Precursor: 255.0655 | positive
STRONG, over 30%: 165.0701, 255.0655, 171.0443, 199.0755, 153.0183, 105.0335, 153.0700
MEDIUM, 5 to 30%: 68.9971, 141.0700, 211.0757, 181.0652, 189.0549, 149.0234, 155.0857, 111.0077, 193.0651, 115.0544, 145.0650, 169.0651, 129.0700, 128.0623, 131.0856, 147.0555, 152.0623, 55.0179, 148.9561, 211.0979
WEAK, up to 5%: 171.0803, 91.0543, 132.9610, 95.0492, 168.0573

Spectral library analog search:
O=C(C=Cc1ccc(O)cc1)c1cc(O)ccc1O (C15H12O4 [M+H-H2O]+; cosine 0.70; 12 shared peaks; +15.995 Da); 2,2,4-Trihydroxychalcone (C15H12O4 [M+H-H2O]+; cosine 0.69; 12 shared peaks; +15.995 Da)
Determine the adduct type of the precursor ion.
[M+H]+
Monoisotopic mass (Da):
254.0579
Assigned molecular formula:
C15H10O4
Fragment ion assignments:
211.0757 C14H11O2+, 193.0651 C14H9O+, 149.0234 C8H5O3+
So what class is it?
Neoflavonoids / Neoflavones
NP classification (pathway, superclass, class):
Shikimates and Phenylpropanoids / Flavonoids / Neoflavonoids
Structure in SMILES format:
O=c1cc(-c2ccccc2)c2c(O)cc(O)cc2o1
Molecule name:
Serratin
Taxa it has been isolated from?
Passiflora serratodigitata
MS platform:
Orbitrap ID-X
CE:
45% (normalized)
